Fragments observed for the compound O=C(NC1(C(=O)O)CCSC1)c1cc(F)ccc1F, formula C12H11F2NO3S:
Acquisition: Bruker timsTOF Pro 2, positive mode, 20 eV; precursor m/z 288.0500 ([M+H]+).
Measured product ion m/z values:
(242.0453 999) [C11H10F2NOS+]
(141.0152 536) [C7H3F2O+]
(102.0376 66) [C4H8NS+]
(288.0507 48) [C12H12F2NO3S+]
